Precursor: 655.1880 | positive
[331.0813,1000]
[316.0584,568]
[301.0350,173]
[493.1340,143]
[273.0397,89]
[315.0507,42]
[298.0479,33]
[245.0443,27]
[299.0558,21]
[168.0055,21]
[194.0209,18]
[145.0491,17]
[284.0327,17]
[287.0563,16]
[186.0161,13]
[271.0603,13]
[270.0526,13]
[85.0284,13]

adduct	[M+H]+
formula	C29H34O17
class	Phenylpropanoids and polyketides > Isoflavonoids > Isoflavonoid O-glycosides
groups	phenol, alcohol, methoxy, glycoside, benzene ring
smiles	COc1cc2occ(-c3ccc(OC4OC(COC5OC(CO)C(O)C(O)C5O)C(O)C(O)C4O)c(O)c3)c(=O)c2c(OC)c1O
instrument	Orbitrap ID-X
collision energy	stepped or merged NCE 15/20/60
